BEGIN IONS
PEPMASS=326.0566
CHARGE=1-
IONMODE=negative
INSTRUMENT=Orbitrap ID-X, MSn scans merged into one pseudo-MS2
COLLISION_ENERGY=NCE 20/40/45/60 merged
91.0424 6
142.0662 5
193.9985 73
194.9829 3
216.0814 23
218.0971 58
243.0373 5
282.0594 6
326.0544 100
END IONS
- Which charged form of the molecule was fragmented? [M-H]-
- Neutral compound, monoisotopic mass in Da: 327.0638
- What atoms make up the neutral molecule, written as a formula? C16H13ClF3NO
- Structure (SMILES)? O=C(CCc1ccccc1)Nc1cc(C(F)(F)F)ccc1Cl
- So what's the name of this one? N-[2-chloro-5-(trifluoromethyl)phenyl]-3-phenylpropanamide
